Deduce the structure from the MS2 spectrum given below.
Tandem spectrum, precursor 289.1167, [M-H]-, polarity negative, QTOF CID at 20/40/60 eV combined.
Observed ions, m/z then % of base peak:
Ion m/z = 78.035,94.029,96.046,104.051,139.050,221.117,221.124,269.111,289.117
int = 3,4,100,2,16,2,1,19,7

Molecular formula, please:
C13H17F3N2O2
Structure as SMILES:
O=C(NCc1ccco1)NC1CCCC(C(F)(F)F)C1
